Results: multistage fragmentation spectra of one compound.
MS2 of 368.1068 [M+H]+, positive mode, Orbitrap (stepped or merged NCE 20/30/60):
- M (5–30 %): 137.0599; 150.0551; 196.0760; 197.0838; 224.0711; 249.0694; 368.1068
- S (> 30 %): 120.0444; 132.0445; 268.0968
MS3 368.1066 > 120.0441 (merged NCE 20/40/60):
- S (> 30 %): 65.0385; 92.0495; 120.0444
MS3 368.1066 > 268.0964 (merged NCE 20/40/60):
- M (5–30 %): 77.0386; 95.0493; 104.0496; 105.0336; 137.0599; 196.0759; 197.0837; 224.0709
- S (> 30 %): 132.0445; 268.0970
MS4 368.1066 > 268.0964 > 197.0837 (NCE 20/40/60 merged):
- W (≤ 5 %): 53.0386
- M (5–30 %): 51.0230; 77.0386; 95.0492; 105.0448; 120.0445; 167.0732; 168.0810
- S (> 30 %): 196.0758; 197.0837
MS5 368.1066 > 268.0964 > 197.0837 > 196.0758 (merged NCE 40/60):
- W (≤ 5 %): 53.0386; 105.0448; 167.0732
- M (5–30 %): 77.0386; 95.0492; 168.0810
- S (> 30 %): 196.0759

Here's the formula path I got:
C19H18N3O3S+ -(C12H12N2O2S)-> C7H6NO+
C19H18N3O3S+ -(C3H4N2S)-> C16H14NO3+ -(C3H3O2)-> C13H11NO+ -(H)-> C13H10NO+
1. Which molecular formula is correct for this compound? C19H17N3O3S
2. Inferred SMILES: COc1cccc(C=Nc2ccccc2C(=O)Nc2nccs2)c1OC
